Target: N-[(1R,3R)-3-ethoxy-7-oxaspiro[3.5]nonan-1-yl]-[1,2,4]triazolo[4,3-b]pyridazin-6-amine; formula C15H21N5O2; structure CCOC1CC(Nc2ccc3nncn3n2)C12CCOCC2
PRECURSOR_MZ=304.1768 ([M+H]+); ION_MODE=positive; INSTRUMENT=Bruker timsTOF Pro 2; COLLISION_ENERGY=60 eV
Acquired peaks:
m/z 77.039[45] / 79.030[4] / 79.055[10] / 80.037[4] / 80.050[11] / 81.045[11] / 82.066[6] / 91.055[25] / 93.045[8] / 93.070[9] / 94.040[15] / 106.053[16] / 107.049[9] / 107.060[18] / 108.057[7] / 120.056[13] / 121.051[100] / 135.067[5] / 136.062[92] / 162.078[59]
